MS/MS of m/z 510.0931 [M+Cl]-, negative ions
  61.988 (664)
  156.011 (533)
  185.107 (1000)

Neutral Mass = 475.1236
Candidate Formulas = C22H25N3O5S2 (+0.3 ppm), C24H20F3NO6 (-1.2 ppm), C24H24Cl2FN3O2 (+1.6 ppm), C21H21N3O10 (+2.1 ppm), C15H23ClN9O5P (-2.4 ppm); 169 CHNOPSFCl formulas within 5 ppm
Formula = C22H25N3O5S2
Groups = amide, sulfone, secondary amine, benzene ring, indole
Smiles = CC(=O)Nc1ccc(S(=O)(=O)C2CS(=O)(=O)CC2NCCc2c[nH]c3ccccc23)cc1
Instrument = Orbitrap ID-X
Collision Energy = NCE 60
